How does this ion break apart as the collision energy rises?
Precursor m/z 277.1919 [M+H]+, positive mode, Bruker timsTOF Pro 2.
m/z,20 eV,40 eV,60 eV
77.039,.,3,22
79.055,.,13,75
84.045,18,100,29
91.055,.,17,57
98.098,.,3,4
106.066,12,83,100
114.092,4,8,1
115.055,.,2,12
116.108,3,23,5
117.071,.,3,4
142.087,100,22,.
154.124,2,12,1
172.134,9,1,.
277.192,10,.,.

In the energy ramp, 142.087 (C7H12NO2+) starts as the base peak and 106.066 (C7H8N+) ends as it.
Question: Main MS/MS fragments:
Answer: 154.124 C9H16NO+; 142.087 C7H12NO2+; 116.108 C6H14NO+; 115.055 C9H7+; 106.066 C7H8N+; 91.055 C7H7+; 84.045 C4H6NO+; 79.055 C6H7+
Question: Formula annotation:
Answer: C16H24N2O2
Question: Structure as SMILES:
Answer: CC1CN(C(=O)C(C)C(N)c2ccccc2)C(C)CO1
